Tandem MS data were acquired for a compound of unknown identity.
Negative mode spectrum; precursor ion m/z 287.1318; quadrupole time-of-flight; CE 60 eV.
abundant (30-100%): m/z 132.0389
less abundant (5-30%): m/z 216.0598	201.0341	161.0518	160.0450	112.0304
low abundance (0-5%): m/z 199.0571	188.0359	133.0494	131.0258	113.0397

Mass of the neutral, [M-H]- basis: 287.1318 + 1.0073 = 288.1391 Da
Exam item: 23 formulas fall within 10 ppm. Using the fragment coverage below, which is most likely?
C15H17FN4O +1.5 ppm, 72%
C12H18F2N4O2 -2.4 ppm, 63%
C8H14F2N10 +6.9 ppm, 65%
C8H22FN4O4P +9.7 ppm, 63%
Fragment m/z 216.0598 (C11H7FN3O-) is derivable from C15H17FN4O only; C8H14F2N10 lacks the atoms for it.
With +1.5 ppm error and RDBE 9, C15H17FN4O fits the fragments better than the alternatives.
Assigned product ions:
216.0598 C11H7FN3O-, loss of C4H9N
161.0518 C9H6FN2-, loss of C6H10N2O
160.0450 C9H5FN2-, loss of C6H11N2O
131.0258 C7H3N2O-, loss of C8H13FN2
These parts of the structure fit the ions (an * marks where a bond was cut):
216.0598 *N(C)C(=O)c1c[nH]nc1-c1ccc(F)cc1
161.0518 *c1c[nH]nc1-c1ccc(F)cc1
160.0450 *c1c[nH]nc1-c1ccc(F)cc1
It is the C15H17FN4O compound drawn as CN(C(=O)c1c[nH]nc1-c1ccc(F)cc1)C1CCNC1.
